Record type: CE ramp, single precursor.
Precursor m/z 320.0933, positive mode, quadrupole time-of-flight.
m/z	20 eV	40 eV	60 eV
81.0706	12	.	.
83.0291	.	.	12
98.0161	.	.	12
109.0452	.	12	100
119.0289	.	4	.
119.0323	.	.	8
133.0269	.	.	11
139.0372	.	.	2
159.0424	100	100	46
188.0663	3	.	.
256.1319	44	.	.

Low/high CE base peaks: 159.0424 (C8H6F3+) / 109.0452 (C7H6F+).
Question: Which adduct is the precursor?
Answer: [M+H-H2O]+
Question: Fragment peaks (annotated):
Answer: 159.0424 C8H6F3+, 109.0452 C7H6F+, 81.0706 C6H9+
Question: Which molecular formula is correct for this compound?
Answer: C14H18F3NO3S
Question: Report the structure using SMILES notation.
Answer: O=S(=O)(Cc1cccc(C(F)(F)F)c1)NC1CCCCC1O
